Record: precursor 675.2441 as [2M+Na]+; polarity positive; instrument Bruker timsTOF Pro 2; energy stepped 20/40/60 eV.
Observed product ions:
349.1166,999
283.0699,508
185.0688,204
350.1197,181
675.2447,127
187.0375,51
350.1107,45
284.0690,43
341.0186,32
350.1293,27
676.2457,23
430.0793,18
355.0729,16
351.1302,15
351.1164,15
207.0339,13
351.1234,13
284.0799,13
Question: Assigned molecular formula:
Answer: C18H18N2O4
Question: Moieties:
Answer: carboxylic acid, amide, nitrile, benzene ring
Question: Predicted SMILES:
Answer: CCOc1ccc(C#N)cc1NC(=O)C1C2C=CC(C2)C1C(=O)O
